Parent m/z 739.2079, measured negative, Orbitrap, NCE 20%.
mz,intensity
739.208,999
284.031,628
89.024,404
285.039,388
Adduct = [M-H]-
Formula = C33H40O19
Fragments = 285.039 C15H9O6-; 284.031 C15H8O6-; 89.024 C3H5O3-
Class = Phenylpropanoids and polyketides > Flavonoids > Flavonoid glycosides
Smiles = CC1OC(OCC2OC(Oc3c(-c4ccc(O)cc4)oc4cc(O)cc(O)c4c3=O)C(OC3OC(C)C(O)C(O)C3O)C(O)C2O)C(O)C(O)C1O
Name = Clitorin
Reported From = Lysimachia nummularia, Lysimachia fortunei and 12 more
